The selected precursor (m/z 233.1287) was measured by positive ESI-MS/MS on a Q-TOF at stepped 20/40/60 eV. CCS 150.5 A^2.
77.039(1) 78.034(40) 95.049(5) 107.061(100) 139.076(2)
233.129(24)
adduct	[M+H-H2O]+
formula	C13H18N2O3
smiles	O=C(O)C(CNc1ccccn1)C1CCOCC1
